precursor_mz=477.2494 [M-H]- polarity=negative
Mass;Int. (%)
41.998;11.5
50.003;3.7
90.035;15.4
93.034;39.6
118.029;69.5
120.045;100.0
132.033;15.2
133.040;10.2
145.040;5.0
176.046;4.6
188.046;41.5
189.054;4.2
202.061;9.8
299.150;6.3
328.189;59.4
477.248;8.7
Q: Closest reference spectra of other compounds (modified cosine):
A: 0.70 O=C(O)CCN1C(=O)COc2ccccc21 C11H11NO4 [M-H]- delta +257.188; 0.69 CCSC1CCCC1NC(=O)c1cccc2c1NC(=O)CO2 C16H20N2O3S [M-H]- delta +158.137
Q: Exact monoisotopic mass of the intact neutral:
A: 478.2580
Q: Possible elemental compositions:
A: C24H40F2O5S (+0.5 ppm), C21H41F3O6S (-1.9 ppm), C17H32F2N10O4 (-1.9 ppm), C27H34N4O4 (-2.8 ppm), C28H32F2N4O (+4.7 ppm); 76 CHNOPSFCl formulas within 5 ppm
Q: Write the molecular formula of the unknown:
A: C27H34N4O4
Q: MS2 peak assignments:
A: 188.046 C9H6N3O2-, 132.033 C7H4N2O-, 93.034 C6H5O-
Q: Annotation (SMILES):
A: CCC1CCCCN1CCCNC(=O)c1ccc2c(=O)n(Cc3ccc(OC)cc3)c(=O)[nH]c2c1
Q: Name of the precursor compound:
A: N-(3-(2-ethylpiperidin-1-yl)propyl)-3-(4-methoxybenzyl)-2,4-dioxo-1,2,3,4-tetrahydroquinazoline-7-carboxamide
Q: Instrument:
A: Orbitrap ID-X, MSn scans merged into one pseudo-MS2
Q: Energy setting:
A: NCE 20/40/60 merged
